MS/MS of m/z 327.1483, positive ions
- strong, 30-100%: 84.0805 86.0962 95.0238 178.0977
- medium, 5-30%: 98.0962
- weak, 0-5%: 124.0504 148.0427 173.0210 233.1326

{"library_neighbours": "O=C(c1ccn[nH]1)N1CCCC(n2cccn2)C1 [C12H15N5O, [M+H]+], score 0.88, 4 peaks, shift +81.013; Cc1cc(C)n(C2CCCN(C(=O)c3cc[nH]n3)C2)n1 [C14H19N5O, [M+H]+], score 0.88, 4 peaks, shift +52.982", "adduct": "[M+H]+", "candidate_formulas": "C12H24F2N4S2 (-0.1 ppm), C14H22N4O3S (-0.7 ppm), C11H23FN4O4S (-4.2 ppm), C15H23N2O4P (+4.5 ppm); 20 CHNOPSFCl formulas within 5 ppm", "formula": "C14H22N4O3S", "precursor_ion": "C14H23N4O3S+", "rdbe": "6", "smiles": "O=C(c1cn[nH]c1)N1CCC(S(=O)(=O)N2CCCCC2)CC1", "instrument": "Orbitrap ID-X", "collision_energy": "30% (normalized)"}
